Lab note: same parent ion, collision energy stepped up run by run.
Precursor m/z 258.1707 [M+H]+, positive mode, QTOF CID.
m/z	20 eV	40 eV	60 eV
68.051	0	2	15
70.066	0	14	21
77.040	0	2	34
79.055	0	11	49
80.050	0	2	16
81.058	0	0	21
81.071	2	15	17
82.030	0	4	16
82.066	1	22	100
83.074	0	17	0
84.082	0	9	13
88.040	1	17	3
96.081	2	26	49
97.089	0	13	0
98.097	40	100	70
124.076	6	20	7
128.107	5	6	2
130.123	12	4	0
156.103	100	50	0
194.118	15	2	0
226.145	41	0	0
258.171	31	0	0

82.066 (C5H8N+) becomes the base peak at high energy, while 156.103 (C8H14NO2+) holds that role at low energy.
Q: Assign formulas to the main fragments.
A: 226.145 C12H20NO3+; 194.118 C11H16NO2+; 156.103 C8H14NO2+; 130.123 C7H16NO+; 124.076 C7H10NO+; 98.097 C6H12N+; 97.089 C6H11N+; 96.081 C6H10N+
Q: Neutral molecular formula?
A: C13H23NO4
Q: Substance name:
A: methyl 2-(3-methoxy-4-methylpiperidine-1-carbonyl)butanoate
Q: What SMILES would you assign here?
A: CCC(C(=O)OC)C(=O)N1CCC(C)C(OC)C1
